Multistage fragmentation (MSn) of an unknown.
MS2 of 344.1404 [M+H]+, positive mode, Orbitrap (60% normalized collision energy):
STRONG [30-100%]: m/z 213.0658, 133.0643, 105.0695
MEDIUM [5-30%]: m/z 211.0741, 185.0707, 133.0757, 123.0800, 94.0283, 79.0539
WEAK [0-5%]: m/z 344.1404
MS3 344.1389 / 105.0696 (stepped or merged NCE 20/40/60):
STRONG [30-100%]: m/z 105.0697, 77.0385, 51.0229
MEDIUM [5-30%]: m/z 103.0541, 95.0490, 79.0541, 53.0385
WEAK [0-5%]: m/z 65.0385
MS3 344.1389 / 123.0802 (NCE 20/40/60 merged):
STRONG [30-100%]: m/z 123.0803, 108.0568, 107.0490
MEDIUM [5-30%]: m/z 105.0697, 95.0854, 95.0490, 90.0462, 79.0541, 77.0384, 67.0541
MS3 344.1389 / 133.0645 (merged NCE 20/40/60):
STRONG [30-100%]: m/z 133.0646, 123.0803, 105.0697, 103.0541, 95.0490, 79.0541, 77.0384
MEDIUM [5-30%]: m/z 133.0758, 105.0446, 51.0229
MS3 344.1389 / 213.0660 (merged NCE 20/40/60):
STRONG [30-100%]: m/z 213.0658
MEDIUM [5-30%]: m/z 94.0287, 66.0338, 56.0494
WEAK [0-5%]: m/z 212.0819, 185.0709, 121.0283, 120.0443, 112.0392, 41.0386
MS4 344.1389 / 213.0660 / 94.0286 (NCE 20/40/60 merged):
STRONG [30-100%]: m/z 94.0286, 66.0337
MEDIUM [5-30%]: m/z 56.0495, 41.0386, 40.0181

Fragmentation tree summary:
C21H18N3O2+, minus C13H9N3O2 gives C8H9+
C21H18N3O2+, minus C12H9N3O gives C9H9O+
FORMULA: C21H17N3O2
SMILES: c12ncccc1oc(-c1ccc(NC(=O)c3cc(C)cc(C)c3)cc1)n2
